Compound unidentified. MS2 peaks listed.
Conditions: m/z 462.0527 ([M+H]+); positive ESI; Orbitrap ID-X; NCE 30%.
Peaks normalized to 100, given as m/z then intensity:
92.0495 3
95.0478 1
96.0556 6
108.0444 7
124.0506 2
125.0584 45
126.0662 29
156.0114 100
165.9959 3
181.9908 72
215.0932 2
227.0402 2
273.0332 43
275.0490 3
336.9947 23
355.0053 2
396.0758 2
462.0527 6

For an [M+H]+ ion, the uncharged species has mass 462.0527 - 1.0073 = 461.0454 Da.
Mass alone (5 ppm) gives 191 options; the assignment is C18H15N5O6S2, error -2.1 ppm, RDBE 14.
Main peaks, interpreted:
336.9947 C13H9N2O5S2+, loss of C5H7N3O
275.0490 C13H11N2O3S+, loss of C5H5N3O3S
273.0332 C13H9N2O3S+, loss of C5H7N3O3S
181.9908 C7H4NO3S+, loss of C11H12N4O3S
165.9959 C7H4NO2S+, loss of C11H12N4O4S
156.0114 C6H6NO2S+, loss of C12H10N4O4S
126.0662 C5H8N3O+, loss of C13H8N2O5S2
125.0584 C5H7N3O+, loss of C13H9N2O5S2
96.0556 C4H6N3+, loss of C14H10N2O6S2
Substructures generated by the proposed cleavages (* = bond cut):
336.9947 *S(=O)(=O)c1ccc(NC(=O)C=Cc2ccc([N+](=O)[O-])s2)cc1
275.0490 *c1ccc(NC(=O)C=Cc2ccc([N+](=O)[O-])s2)cc1
273.0332 *c1ccc(NC(=O)C=Cc2ccc([N+](=O)[O-])s2)cc1
181.9908 *C(=O)C=Cc1ccc([N+](=O)[O-])s1
The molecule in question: Necrosulfonamide (C18H15N5O6S2), SMILES COc1nccnc1NS(=O)(=O)c1ccc(NC(=O)C=Cc2ccc([N+](=O)[O-])s2)cc1.
